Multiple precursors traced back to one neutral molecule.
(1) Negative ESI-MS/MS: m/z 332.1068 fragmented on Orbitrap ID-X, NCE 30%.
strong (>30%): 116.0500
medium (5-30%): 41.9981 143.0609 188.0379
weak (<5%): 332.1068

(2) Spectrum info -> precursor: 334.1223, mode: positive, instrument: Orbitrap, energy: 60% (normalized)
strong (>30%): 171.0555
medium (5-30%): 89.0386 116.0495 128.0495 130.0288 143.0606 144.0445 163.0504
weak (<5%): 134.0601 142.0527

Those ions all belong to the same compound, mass 333.1141 from 332.1068 as [M-H]-, 333.1150 from 334.1223 as [M+H]+.
Q: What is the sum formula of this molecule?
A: C16H19N3O3S
Q: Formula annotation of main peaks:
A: from the [M-H]- precursor, 188.0379 C7H10NO3S-, 143.0609 C9H7N2-, 41.9981 CNO-
Q: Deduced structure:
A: O=C(NCC1CCCS(=O)(=O)C1)c1ccnn1-c1ccccc1
